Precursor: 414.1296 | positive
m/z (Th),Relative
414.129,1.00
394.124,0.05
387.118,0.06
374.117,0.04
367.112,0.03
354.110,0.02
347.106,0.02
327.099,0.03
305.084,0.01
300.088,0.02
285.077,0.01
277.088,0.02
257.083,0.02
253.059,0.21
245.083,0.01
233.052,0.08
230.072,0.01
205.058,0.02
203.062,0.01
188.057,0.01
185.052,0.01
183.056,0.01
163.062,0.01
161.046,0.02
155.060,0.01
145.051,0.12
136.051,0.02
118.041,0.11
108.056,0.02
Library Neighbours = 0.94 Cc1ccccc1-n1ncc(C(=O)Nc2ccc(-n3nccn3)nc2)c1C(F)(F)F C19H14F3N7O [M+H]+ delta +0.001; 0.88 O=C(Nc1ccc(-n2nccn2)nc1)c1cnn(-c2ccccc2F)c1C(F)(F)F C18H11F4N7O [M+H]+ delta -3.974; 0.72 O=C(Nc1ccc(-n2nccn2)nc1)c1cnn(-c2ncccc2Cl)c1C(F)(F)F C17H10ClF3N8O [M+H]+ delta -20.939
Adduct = [M+H]+
Candidate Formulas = C16H15F4N7O2 (0.0 ppm), C19H14F3N7O (+2.7 ppm), C14H23F3N5O2PS (-9.4 ppm); 181 CHNOPSFCl formulas within 10 ppm
Formula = C19H14F3N7O
Fragments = 253.059 C12H8F3N2O+; 233.052 C12H7F2N2O+; 145.051 C7H5N4+
Name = 1-(3-methylphenyl)-N-[6-(2H-1,2,3-triazol-2-yl)pyridin-3-yl]-5-(trifluoromethyl)-1H-pyrazole-4-carboxamide
Smiles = Cc1cccc(-n2ncc(C(=O)Nc3ccc(-n4nccn4)nc3)c2C(F)(F)F)c1
Instrument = Bruker timsTOF Pro 2
Collision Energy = 20/40/60 eV combined
Ccs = 196.0
